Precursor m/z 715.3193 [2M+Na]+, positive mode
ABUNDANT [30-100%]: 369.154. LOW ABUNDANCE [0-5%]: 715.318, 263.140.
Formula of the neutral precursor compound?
C17H22N4O4
Predicted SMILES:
c1cccc(OC)c1OCC(=O)N1CCN(Cc2noc(C)n2)CC1
Which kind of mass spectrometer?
Bruker timsTOF Pro 2
Energy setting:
20 eV
Collision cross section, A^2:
272.4
